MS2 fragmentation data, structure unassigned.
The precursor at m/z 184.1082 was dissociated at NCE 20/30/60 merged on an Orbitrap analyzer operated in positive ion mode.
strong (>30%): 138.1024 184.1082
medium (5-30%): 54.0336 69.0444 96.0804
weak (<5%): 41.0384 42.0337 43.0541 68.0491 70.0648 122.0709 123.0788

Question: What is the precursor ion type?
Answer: [M+H]+
Question: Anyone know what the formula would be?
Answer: C8H13N3O2
Question: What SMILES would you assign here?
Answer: CC(C)c1nc(CC(=O)O)n(C)n1
